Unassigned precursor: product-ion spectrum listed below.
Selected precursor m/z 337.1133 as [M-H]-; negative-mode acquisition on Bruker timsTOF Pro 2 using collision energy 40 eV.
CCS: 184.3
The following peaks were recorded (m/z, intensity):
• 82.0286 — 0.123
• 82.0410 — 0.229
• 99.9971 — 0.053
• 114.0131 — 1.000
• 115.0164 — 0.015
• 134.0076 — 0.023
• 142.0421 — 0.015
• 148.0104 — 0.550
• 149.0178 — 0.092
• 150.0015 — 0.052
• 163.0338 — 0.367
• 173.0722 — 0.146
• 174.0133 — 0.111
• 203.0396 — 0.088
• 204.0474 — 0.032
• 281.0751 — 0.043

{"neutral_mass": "338.1201", "formula": "C18H18N4OS", "rdbe": "12", "groups": "amide; benzene ring", "smiles": "c1(C)cc(C)cc(C(=O)Nc2ccccc2Sc2nncn2C)c1", "name": "3,5-dimethyl-N-{2-[(4-methyl-4H-1,2,4-triazol-3-yl)sulfanyl]phenyl}benzamide"}
